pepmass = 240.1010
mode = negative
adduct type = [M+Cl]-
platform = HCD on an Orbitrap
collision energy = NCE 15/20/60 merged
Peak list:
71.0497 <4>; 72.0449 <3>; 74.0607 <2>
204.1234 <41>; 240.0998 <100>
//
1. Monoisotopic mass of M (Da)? 205.1314
2. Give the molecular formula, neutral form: C9H19NO4
3. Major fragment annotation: 204.1234 C9H18NO4-, 71.0497 C4H7O-
4. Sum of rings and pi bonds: 1
5. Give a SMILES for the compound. CC(C)(CO)C(O)C(=O)NCCCO
